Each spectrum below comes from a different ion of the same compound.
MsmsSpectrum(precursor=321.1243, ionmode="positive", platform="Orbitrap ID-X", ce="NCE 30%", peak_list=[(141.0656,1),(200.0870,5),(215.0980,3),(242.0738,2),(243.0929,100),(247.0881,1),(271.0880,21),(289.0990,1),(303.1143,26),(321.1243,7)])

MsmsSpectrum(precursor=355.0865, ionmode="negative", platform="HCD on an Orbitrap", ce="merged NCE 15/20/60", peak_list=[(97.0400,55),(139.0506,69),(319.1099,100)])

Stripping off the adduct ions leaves 320.1170 from 321.1243 as [M+H]+; 320.1171 from 355.0865 as [M+Cl]-.
{"formula": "C16H17FN2O4", "fragments": "from the [M+Cl]- precursor, 319.1099 C16H16FN2O4-; 97.0400 C4H5N2O-", "class": "Halobenzenes", "name": "methyl 4-(3-fluorophenyl)-3,6-dihydroxy-6-methyl-4,5,6,7-tetrahydro-1H-indazole-5-carboxylate", "smiles": "COC(=O)C1C(c2cccc(F)c2)c2c([nH][nH]c2=O)CC1(C)O"}
